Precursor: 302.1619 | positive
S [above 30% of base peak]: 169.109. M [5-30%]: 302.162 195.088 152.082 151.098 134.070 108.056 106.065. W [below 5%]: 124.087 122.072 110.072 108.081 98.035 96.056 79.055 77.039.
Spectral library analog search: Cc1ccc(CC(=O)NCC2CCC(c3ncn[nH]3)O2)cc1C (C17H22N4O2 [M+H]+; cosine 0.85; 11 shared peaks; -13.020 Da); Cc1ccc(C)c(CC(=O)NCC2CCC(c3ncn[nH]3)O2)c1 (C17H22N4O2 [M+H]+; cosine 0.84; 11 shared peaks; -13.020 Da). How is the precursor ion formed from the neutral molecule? [M+H]+. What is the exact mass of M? 301.1539. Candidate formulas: C15H19N5O2 (+2.5 ppm), C12H23ClF3N3 (+4.5 ppm), C10H25FN3O4P (-6.8 ppm), C11H25ClFN3O3 (-7.4 ppm), C9H24ClN5O4 (+9.8 ppm); 22 CHNOPSFCl formulas within 10 ppm. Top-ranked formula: C15H19N5O2. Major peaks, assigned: 195.088 C8H11N4O2+; 169.109 C7H13N4O+; 152.082 C7H10N3O+; 108.056 C5H6N3+; 106.065 C7H8N+. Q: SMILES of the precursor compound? O=C(NCC1CCC(c2ncn[nH]2)O1)c1[nH]ccc1C1CC1. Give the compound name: 3-cyclopropyl-N-{[(2R,5S)-5-(1H-1,2,4-triazol-5-yl)oxolan-2-yl]methyl}-1H-pyrrole-2-carboxamide. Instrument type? Bruker timsTOF Pro 2. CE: 20/40/60 eV combined. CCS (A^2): 172.1.
